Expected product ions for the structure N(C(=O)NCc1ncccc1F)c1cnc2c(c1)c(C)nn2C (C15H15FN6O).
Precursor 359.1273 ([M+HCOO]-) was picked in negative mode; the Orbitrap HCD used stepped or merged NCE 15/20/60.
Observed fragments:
(44.998, 1000), (293.115, 940), (41.998, 715), (146.059, 227)
